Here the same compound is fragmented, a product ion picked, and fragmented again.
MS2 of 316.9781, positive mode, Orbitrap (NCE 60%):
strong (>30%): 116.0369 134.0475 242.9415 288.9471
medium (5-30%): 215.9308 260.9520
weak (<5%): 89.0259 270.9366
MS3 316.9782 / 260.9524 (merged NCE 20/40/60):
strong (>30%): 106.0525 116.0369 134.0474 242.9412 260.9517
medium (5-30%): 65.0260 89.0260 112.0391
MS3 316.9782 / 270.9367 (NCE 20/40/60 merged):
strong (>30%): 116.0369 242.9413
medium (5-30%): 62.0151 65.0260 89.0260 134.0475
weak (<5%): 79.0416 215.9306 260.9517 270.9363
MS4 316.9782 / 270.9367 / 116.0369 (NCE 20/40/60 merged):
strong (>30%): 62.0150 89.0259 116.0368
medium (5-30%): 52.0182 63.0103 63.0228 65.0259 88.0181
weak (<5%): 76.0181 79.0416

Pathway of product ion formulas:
C10H10IN2O2+, minus C3H4O gives C7H6IN2O+
C10H10IN2O2+, minus C2H6O gives C8H4IN2O+, minus CIO gives C7H4N2+
1. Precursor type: [M+H]+
2. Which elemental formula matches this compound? C10H9IN2O2
3. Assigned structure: CCOC(=O)c1cccn2c(I)cnc12
